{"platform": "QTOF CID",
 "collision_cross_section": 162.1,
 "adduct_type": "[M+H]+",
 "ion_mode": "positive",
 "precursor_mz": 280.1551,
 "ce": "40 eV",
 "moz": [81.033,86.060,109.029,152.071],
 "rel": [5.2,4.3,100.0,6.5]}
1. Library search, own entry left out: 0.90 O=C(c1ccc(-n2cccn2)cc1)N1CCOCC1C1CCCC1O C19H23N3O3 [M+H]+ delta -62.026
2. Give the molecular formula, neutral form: C15H21NO4
3. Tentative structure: Cc1cc(C(=O)N2CCOCC2C2CCCC2O)co1
4. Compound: 2-[4-(5-methylfuran-3-carbonyl)morpholin-3-yl]cyclopentan-1-ol
